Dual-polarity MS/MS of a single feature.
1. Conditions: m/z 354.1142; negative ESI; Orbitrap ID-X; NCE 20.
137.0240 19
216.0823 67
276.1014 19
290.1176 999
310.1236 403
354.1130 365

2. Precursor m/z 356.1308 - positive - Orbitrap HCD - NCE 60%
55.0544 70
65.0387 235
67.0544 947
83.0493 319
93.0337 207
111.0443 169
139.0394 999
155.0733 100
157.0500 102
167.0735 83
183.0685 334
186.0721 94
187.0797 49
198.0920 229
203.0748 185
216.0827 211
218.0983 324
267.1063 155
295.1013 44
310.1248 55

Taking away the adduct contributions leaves 355.1215 from 354.1142 as [M-H]-, 355.1235 from 356.1308 as [M+H]+.
MolecularFormula:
C20H18FNO4
Main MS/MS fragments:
from the [M-H]- precursor, 310.1236 C19H17FNO2-; 290.1176 C19H16NO2-
Chemical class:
Benzene and substituted derivatives / Biphenyls and derivatives
In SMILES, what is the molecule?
COc1cccc(-c2ccc(NC(=O)C3=C(C(=O)O)CCC3)c(F)c2)c1
What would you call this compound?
Vidofludimus
